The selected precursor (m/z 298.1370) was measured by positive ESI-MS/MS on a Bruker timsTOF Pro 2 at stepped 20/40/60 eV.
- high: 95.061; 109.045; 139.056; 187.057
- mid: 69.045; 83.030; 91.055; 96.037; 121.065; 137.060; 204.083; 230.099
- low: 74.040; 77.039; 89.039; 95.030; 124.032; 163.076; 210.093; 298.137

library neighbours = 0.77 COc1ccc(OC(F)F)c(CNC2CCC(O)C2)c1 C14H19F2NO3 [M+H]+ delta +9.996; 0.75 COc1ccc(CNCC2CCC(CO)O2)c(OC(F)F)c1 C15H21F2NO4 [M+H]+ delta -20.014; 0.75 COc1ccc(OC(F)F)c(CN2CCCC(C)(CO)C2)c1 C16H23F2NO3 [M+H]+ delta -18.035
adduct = [M+H]+
formula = C14H17F2N3O2
groups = methoxy, secondary amine, benzene ring, imidazole
smiles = COc1ccc(OC(F)F)c(CNC(C)c2ncc[nH]2)c1
